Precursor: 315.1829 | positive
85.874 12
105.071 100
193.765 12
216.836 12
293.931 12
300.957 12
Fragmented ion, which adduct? [M+H]+
Monoisotopic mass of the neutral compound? 314.1743
Top-ranked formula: C17H22N4O2
Can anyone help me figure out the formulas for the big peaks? 105.071 C8H9+
SMILES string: Cc1ccccc1Cc1nnc(CN2CCCNC(=O)C2C)o1
Instrument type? Bruker timsTOF Pro 2
Energy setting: 60 eV
Collision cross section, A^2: 182.0
